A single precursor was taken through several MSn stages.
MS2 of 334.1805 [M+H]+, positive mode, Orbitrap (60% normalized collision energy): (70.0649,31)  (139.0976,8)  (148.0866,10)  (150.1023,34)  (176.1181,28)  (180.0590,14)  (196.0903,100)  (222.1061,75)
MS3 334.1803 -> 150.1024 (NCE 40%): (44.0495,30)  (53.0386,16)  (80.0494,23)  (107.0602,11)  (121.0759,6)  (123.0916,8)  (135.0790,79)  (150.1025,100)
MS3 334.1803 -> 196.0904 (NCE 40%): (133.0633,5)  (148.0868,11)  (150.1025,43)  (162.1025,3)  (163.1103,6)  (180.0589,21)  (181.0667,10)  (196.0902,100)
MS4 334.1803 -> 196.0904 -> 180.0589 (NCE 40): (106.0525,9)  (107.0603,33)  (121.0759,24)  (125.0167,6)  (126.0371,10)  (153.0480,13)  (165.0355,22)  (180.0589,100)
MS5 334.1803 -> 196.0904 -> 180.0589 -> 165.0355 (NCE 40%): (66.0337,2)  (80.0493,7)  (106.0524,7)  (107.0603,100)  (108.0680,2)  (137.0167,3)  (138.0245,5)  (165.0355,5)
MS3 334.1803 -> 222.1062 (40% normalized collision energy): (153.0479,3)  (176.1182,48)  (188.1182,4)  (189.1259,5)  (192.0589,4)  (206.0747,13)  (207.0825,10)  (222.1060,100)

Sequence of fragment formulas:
C15H24N7S+ -(C7H12N4S)-> C8H12N3+
C15H24N7S+ -(C6H10N4)-> C9H14N3S+ -(CH4)-> C8H10N3S+ -(CH3)-> C7H7N3S+
C15H24N7S+ -(C4H8N4)-> C11H16N3S+
formula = C15H23N7S
smiles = CCc1cc(N2CCN(CCn3nccn3)CC2)nc(SC)n1
